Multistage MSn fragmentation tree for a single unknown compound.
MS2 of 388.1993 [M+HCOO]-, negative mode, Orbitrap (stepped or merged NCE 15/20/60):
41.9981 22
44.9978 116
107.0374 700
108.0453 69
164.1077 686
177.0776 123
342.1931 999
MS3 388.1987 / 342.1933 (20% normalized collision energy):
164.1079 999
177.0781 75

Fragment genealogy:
C19H26N5O4-, minus CH2O2 gives C18H24N5O2-
Formula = C18H25N5O2
Smiles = Cc1nc2n(n1)CC(NC(=O)Nc1cccc(OCC(C)C)c1)CC2
